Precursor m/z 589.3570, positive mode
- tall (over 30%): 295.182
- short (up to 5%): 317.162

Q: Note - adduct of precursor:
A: [2M+H]+
Q: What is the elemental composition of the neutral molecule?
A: C16H23FN2O2
Q: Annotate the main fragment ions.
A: 295.182 C16H24FN2O2+
Q: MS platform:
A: Bruker timsTOF Pro 2
Q: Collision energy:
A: 20 eV
Q: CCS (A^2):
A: 246.4
